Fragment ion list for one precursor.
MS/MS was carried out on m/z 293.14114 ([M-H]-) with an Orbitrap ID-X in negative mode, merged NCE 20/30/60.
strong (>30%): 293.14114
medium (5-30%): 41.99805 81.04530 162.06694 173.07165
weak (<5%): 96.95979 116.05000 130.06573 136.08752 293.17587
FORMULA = C17H18N4O
SMILES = O=C(Cn1ccc2ccccc21)NC1CCn2ccnc2C1
